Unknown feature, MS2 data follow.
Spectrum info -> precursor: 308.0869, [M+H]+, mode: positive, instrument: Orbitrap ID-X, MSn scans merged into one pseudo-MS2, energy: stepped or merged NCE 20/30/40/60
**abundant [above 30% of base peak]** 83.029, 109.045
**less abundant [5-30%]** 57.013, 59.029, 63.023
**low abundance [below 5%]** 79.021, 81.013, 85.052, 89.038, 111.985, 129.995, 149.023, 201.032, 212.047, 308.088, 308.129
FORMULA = C14H14FN3O2S
SMILES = CCNC(=O)c1nc(C(=O)NCc2ccccc2F)cs1
